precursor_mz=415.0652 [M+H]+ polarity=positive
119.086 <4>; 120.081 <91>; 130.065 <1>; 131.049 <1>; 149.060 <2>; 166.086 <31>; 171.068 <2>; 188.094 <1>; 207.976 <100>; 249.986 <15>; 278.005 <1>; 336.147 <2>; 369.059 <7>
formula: C20H19BrN2O3
smiles: C(Cc1ccccc1)(NC(=O)CCn1ccc2c(Br)cccc21)C(=O)O
instrument: Orbitrap ID-X
collision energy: 30% (normalized)
